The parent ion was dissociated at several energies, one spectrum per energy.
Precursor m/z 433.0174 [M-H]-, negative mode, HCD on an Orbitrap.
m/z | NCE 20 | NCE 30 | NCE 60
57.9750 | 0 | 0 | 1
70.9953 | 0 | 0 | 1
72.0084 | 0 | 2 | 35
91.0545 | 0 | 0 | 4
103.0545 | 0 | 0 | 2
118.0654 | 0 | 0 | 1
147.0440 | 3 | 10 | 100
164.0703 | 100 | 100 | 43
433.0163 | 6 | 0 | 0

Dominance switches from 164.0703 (C9H10NO2-) to 147.0440 (C9H7O2-) across the collision energy range.
{"fragments": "164.0703 C9H10NO2-, 147.0440 C9H7O2-, 72.0084 C2H2NO2-", "formula": "C20H16Cl2N2O3S", "smiles": "C(c1ccccc1)C(NC(=O)Cc1csc(-c2c(Cl)cccc2Cl)n1)C(=O)O"}
